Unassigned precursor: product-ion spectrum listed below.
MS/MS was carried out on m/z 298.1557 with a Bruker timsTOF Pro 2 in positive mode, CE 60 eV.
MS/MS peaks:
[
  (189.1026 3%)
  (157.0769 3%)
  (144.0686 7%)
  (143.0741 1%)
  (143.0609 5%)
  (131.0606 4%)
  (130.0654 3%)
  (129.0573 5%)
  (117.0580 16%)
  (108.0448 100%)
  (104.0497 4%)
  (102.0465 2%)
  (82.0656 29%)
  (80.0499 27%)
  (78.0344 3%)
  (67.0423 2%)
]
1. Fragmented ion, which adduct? [M+H]+
2. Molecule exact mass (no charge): 297.1477
3. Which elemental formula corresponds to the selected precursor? C17H20N3O2+
4. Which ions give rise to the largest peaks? 144.0686 C9H8N2+, 117.0580 C8H7N+, 108.0448 C6H6NO+, 82.0656 C5H8N+, 80.0499 C5H6N+
5. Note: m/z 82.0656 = C5H8N+
6. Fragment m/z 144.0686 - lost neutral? C8H12NO2
7. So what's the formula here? C17H19N3O2
8. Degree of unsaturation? 10
9. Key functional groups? amide; methoxy; benzene ring; indole
10. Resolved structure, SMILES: O=C(Nc1ccc2c(ccn2CCOC)c1)c1cccn1C
